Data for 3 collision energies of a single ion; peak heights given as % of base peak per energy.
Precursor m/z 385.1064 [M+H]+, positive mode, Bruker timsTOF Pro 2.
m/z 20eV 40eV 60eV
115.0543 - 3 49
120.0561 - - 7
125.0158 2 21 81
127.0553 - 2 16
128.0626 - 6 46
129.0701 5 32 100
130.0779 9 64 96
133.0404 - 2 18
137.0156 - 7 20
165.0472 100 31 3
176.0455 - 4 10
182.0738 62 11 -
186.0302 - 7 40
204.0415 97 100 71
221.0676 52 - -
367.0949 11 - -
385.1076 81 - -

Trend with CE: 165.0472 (C10H10Cl+) dominant early, 129.0701 (C10H9+) dominant late.
1. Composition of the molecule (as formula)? C19H17ClN4O3
2. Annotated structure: Cc1cc(C(=O)NCC2(c3ccccc3Cl)CC2)nc2nc(O)[nH]c(=O)c12
3. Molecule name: N-{[1-(2-chlorophenyl)cyclopropyl]methyl}-2-hydroxy-5-methyl-4-oxo-3H,4H-pyrido[2,3-d]pyrimidine-7-carboxamide
